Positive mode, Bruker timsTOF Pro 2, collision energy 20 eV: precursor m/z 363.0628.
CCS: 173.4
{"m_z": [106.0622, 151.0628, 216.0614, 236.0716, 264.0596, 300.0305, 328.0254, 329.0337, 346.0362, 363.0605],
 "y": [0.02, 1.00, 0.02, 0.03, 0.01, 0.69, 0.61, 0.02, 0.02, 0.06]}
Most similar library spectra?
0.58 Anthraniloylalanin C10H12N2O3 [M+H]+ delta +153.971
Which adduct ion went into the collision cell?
[M+NH4]+
Empirical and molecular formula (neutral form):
C14H10F3NO4S
Deduce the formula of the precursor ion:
C14H14F3N2O4S+
Annotate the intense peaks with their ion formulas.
328.0254 C14H9F3NO3S+; 300.0305 C13H9F3NO2S+; 151.0628 C8H9NO2+
Give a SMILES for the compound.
O=C(O)Cc1cccc(NS(=O)(=O)c2c(F)cc(F)cc2F)c1
